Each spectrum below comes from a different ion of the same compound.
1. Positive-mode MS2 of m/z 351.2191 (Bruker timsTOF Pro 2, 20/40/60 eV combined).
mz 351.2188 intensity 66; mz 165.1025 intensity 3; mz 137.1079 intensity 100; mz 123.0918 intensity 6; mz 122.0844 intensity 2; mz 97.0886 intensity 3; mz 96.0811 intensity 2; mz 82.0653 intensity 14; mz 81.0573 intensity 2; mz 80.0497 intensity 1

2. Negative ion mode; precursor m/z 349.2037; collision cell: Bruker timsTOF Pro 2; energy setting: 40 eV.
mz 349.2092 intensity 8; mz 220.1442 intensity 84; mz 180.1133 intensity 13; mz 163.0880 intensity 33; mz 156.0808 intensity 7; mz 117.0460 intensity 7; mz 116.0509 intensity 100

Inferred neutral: 350.2118 from 351.2191 as [M+H]+, 350.2110 from 349.2037 as [M-H]-
- Elemental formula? C21H26N4O
- Fragment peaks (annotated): from the [M+H]+ precursor, 165.1025 C9H13N2O+, 137.1079 C8H13N2+, 123.0918 C7H11N2+, 97.0886 C6H11N+, 82.0653 C5H8N+
- Deduced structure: Cc1nn(C)c(C)c1C(C)C(=O)N1CCCC1C(C#N)c1ccccc1
- Compound: 2-phenyl-2-{1-[2-(1,3,5-trimethyl-1H-pyrazol-4-yl)propanoyl]pyrrolidin-2-yl}acetonitrile
